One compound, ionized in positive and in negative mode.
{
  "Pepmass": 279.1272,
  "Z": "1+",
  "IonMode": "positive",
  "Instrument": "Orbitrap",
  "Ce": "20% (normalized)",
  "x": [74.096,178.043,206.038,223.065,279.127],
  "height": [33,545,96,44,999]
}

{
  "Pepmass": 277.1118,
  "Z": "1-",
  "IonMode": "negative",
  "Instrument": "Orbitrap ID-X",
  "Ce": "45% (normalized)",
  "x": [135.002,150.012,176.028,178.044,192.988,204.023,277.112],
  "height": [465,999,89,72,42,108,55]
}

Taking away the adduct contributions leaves 278.1199 from 279.1272 as [M+H]+; 278.1191 from 277.1118 as [M-H]-.
Formula: C13H18N4OS
Fragments: from the [M+H]+ precursor, 223.065 C9H11N4OS+, 206.038 C9H8N3OS+, 178.043 C8H8N3S+, 74.096 C4H12N+
Smiles: CC(Nc1ncnc2ccsc12)C(=O)NC(C)(C)C
